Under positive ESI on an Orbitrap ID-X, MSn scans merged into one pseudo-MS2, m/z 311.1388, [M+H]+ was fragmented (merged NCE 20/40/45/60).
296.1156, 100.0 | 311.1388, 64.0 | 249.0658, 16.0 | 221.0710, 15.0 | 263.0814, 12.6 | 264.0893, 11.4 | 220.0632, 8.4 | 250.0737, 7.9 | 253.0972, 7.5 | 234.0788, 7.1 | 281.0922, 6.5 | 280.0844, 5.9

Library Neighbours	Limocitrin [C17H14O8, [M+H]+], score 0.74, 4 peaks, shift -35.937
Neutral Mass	310.1317
Formula	C18H18N2O3
Fragments	296.1156 C17H16N2O3+; 281.0922 C16H13N2O3+; 264.0893 C16H12N2O2+; 263.0814 C16H11N2O2+; 253.0972 C15H13N2O2+; 250.0737 C15H10N2O2+; 249.0658 C15H9N2O2+; 234.0788 C15H10N2O+
Smiles	COc1ccc(-c2ccnc3c(OC)ccc(N)c23)cc1OC
